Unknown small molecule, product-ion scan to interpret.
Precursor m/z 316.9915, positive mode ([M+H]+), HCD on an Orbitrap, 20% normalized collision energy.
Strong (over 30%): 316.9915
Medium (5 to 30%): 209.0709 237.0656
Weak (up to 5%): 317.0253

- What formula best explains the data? C14H9BrN2O2
- Proper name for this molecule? 5-bromo-N-(5-quinolinyl)-2-furamide
- Structural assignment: O=C(Nc1cccc2ncccc12)c1ccc(Br)o1
